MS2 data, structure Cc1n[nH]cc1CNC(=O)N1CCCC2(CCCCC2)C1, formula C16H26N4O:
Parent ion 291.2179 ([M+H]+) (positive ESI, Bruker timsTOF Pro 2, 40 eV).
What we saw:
Major (above 30% of base peak): m/z 83.061 [C4H7N2+] 95.061 [C5H7N2+] 95.086 [C7H11+] 152.144 [C10H18N+] 180.139 [C11H18NO+]
Moderate (5-30%): m/z 81.070 [C6H9+] 86.060 [C4H8NO+] 100.076 [C5H10NO+] 135.117 [C10H15+] 154.160 [C10H20N+] 163.113 [C11H15O+] 197.165 [C11H21N2O+]
